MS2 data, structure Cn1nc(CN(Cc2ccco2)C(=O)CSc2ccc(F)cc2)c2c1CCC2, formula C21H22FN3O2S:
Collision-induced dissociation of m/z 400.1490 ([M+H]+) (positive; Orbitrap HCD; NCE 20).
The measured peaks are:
high (>30%) | 81.0332 [C5H5O+], 135.0914 [C8H11N2+]
mid (5-30%) | 203.1179, 215.1181 [C13H15N2O+], 318.1075 [C16H17FN3OS+], 400.1489 [C21H23FN3O2S+]
low (<5%) | 150.1025 [C8H12N3+]
